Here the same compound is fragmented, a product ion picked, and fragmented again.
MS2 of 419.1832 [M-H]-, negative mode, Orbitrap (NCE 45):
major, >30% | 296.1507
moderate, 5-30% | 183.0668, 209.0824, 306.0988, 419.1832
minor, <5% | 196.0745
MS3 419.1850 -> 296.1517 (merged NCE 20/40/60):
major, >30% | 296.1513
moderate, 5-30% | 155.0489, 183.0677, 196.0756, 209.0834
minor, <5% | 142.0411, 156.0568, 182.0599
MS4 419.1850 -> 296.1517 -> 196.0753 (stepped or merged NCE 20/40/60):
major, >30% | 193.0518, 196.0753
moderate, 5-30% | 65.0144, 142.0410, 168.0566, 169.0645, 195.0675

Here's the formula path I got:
C22H23N6O3- -(C6H5NO2)-> C16H18N5O- -(C5H10NO)-> C11H8N4-
FORMULA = C22H24N6O3
SMILES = Nc1c(C(=O)NCc2ccco2)c2nc3ccccc3nc2n1CCN1CCOCC1
